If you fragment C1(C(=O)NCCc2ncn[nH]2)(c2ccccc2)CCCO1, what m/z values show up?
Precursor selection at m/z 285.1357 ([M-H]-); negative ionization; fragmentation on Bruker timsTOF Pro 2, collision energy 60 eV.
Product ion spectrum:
No., m/z (Th), height [%], Ion
1, 77.040, 37, C6H5-
2, 81.035, 7, C5H5O-
3, 82.042, 100, C3H4N3-
4, 94.041, 6, C4H4N3-
5, 94.045, 5, 
6, 119.051, 25, C8H7O-
7, 137.050, 3, 
